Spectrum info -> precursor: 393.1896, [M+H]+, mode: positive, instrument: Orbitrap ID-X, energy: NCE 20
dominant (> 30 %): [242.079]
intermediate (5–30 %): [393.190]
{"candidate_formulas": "C20H23F3N4O (-0.2 ppm), C18H20N10O (+0.4 ppm), C21H28O7 (-3.0 ppm), C17H24F4N4O2 (-3.1 ppm), C19H27F3O5 (+3.2 ppm); 47 CHNOPSFCl formulas within 5 ppm", "formula": "C20H23F3N4O", "groups": "amide; aniline nitrogen; benzene ring; piperidine; pyrrolidine; pyrazole; trifluoromethyl", "smiles": "O=C(c1ccc(C(F)(F)F)cc1N1CCCC1)N1CCC(c2cn[nH]c2)CC1"}
